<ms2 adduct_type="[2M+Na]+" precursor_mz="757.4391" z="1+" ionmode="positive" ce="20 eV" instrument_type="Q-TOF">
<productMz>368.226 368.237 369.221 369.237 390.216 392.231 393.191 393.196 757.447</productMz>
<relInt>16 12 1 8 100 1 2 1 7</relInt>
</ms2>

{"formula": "C22H29N3O2", "precursor_ion": "C44H58N6NaO4+", "fragments": "390.216 C22H29N3NaO2+"}
